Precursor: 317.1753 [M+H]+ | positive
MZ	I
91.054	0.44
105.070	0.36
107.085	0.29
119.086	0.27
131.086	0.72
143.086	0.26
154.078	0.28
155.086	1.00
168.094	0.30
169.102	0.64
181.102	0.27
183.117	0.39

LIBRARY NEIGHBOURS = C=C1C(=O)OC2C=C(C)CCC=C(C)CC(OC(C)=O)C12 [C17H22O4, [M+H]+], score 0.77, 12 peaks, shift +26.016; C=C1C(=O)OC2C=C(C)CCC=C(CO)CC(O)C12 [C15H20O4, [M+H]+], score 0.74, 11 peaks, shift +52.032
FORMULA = C19H24O4
PRECURSOR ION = C19H25O4+
SMILES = C=CC1(C)C=C2C(=O)OC(=O)C3=C(CCCC3(C)C)C2(O)CC1
NAME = 11a-Hydroxy-4,4,9-trimethyl-9-vinyl-1,2,3,4,9,10,11,11a-octahydrodibenzo[c,e]oxepine-5,7-dione
INSTRUMENT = Orbitrap ID-X
COLLISION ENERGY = NCE 60%
